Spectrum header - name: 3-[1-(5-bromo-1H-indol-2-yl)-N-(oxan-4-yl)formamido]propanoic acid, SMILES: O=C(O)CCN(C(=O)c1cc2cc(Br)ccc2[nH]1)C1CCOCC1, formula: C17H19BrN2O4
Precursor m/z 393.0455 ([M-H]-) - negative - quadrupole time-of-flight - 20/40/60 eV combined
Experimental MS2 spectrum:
- Large [over 30%]: 321.0246 [C14H14BrN2O2-]; 193.9610 [C8H5BrN-]
- Medium [5 to 30%]: 393.0473 [C17H18BrN2O4-]; 78.9190 [Br-]
Collision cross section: 186.3
